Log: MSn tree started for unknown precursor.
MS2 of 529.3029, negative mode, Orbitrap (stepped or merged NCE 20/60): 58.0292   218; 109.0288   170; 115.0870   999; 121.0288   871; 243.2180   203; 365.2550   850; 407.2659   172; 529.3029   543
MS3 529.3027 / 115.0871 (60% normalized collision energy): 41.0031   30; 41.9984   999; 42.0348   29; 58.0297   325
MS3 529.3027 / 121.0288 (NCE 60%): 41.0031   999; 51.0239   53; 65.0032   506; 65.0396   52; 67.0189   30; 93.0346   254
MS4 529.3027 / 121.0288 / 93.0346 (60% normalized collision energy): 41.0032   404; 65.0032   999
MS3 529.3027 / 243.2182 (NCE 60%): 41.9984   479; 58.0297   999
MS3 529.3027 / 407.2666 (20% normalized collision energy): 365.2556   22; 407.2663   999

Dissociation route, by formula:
C28H41N4O6-, minus C23H30N2O5 gives C5H11N2O-
C28H41N4O6-, minus C21H36N4O4 gives C7H5O2-, minus CO gives C6H5O-
C28H41N4O6-, minus C16H14O5 gives C12H27N4O-
C28H41N4O6-, minus C7H6O2 gives C21H35N4O4-
Adduct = [M-H]-
Formula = C28H42N4O6
Smiles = NCCCN(CCCCNCCCNC(=O)CCc1ccc(O)c(O)c1)C(=O)CCc1ccc(O)c(O)c1
Name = Kukoamine B
